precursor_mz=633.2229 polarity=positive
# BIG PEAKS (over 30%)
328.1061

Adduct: [2M+Na]+
Neutral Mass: 305.1164
Formula: C18H15N3O2
Precursor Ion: C36H30N6NaO4+
Instrument: Bruker timsTOF Pro 2
Collision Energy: 20/40/60 eV combined
Ccs: 255.2
